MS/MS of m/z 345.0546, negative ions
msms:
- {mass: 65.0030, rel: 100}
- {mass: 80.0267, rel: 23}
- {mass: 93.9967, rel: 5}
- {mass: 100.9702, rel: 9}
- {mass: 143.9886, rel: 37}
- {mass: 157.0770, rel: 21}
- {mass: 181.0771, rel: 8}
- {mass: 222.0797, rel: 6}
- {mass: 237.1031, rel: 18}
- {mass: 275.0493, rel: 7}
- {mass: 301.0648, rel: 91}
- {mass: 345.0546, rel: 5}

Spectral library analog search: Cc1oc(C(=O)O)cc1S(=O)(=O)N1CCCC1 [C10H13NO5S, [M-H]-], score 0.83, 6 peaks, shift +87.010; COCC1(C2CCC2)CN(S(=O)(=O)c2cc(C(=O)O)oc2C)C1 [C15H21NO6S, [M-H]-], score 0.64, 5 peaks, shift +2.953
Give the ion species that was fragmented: [M-H]-
What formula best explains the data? C16H14N2O5S
Elemental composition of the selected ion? C16H13N2O5S-
What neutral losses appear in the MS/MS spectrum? CO2 (carbon dioxide) to 301.0648
Total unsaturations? 11
Top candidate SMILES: Cc1oc(C(=O)O)cc1S(=O)(=O)N(C)c1cccc2cccnc12
MS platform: Orbitrap ID-X, MSn scans merged into one pseudo-MS2
Energy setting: merged NCE 15/20/40/60
